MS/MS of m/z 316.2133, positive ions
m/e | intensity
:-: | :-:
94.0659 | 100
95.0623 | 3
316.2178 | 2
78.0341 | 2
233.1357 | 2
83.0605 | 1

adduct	[M+H]+
neutral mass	315.2059
formula	C17H25N5O
fragments	95.0623 C5H7N2+; 94.0659 C6H8N+
smiles	CN1C(=O)CCC(CNCc2ccn(C)c2)C1c1nccn1C
instrument	Bruker timsTOF Pro 2
collision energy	20 eV
ccs	175.2
